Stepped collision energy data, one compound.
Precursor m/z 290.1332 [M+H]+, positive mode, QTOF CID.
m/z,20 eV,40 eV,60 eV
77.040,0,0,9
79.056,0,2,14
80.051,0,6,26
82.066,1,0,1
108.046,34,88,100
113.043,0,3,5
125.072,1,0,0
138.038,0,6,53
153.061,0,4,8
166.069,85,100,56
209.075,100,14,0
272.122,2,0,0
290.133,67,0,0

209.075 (C10H13N2OS+) rules the low-energy spectrum, and 108.046 (C6H6NO+) rules the high-energy one.
FORMULA: C15H19N3OS
SMILES: Cn1cccc1C(=O)NCCc1nc2c(s1)CCCC2
